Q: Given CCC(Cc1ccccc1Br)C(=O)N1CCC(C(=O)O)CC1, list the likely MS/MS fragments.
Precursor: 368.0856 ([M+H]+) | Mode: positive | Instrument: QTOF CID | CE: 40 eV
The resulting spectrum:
- +++ (30-100%): 168.965 [C7H6Br+]
- ++ (5-30%): 112.077 [C6H10NO+],130.087 [C6H12NO2+]
- + (0-5%): 84.082 [C5H10N+]
CCS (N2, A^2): 171.9
